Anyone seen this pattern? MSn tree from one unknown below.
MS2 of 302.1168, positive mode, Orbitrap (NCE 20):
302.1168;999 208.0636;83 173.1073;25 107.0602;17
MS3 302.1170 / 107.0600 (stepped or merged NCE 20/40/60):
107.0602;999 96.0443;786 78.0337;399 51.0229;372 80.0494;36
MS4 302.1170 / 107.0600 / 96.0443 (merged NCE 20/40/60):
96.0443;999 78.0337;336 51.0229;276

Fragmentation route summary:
C15H17ClN5+, minus C9H10ClN3 gives C6H7N2+
- Which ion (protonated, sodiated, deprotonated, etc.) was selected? [M+H]+
- Identify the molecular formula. C15H16ClN5
- Write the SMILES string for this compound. N1(c2ccccn2)CC2CCN(c3ncc(Cl)cn3)C2C1
